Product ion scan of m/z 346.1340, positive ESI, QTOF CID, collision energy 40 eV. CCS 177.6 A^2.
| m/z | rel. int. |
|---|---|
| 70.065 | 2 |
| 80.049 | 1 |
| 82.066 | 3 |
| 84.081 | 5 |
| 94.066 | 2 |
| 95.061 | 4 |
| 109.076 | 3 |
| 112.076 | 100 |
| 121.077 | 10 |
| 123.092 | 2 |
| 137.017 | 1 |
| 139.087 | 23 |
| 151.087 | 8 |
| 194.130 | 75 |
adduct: [M+H]+
formula: C16H19N5O2S
groups: tertiary amine, morpholine, thiophene, pyrazole
smiles: Cc1cnn(CC2CN(Cc3nc(-c4cccs4)no3)CCO2)c1
